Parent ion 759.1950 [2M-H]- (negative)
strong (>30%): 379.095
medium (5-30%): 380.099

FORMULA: C15H19F3N2O4S
INSTRUMENT: Bruker timsTOF Pro 2
COLLISION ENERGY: 20 eV
CCS: 256.6
